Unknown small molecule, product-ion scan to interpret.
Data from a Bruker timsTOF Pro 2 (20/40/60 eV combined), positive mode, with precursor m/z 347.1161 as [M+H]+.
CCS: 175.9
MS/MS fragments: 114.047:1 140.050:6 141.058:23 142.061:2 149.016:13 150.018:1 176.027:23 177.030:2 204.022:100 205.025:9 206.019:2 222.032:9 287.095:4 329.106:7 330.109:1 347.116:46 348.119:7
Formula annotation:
C18H19ClN2O3
Identify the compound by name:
2-[1-(6-chloro-2-methylquinoline-8-carbonyl)piperidin-2-yl]acetic acid
Assigned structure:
Cc1ccc2cc(Cl)cc(C(=O)N3CCCCC3CC(=O)O)c2n1
